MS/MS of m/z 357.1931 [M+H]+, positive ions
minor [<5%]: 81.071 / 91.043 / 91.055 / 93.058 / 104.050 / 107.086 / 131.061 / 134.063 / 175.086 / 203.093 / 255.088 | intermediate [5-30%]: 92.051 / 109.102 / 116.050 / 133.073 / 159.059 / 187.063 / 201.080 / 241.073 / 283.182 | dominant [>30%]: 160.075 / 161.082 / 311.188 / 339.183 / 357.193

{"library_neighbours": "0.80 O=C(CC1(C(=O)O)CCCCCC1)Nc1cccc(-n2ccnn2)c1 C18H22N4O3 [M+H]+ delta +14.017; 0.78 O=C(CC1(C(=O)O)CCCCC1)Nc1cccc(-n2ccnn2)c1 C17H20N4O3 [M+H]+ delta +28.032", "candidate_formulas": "C10H26FN8O3P (+2.4 ppm), C19H24N4O3 (+2.8 ppm), C11H29ClN8OS (-4.3 ppm), C12H21FN10O2 (+7.1 ppm), C13H29FN4O4S (-9.9 ppm); 49 CHNOPSFCl formulas within 10 ppm", "formula": "C19H24N4O3", "neutral_losses": "H2O (water) to 339.183; CH2O2 (formic acid (or H2O + CO)) to 311.188", "smiles": "CC(CC(=O)O)(C(=O)Nc1cccc(-n2ccnn2)c1)C1CCCCC1", "instrument": "Bruker timsTOF Pro 2", "collision_energy": "20/40/60 eV combined", "ccs": "197.7"}
